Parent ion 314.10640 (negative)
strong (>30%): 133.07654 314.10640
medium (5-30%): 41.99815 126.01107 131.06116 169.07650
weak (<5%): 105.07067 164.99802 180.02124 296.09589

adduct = [M-H]-
candidate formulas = C16H18N3O2P (0.0 ppm), C17H18ClN3O (-0.5 ppm), C14H19ClFN3O2 (-4.1 ppm); 18 CHNOPSFCl formulas within 5 ppm
formula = C17H18ClN3O
fragments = 169.07650 C11H9N2-; 133.07654 C8H9N2-; 131.06116 C8H7N2-; 126.01107 C6H5ClN-; 41.99815 CNO-
smiles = CC(=NNC(=O)C(C)Nc1cccc(Cl)c1)c1ccccc1
instrument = Orbitrap ID-X
collision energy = NCE 20/45/60 merged
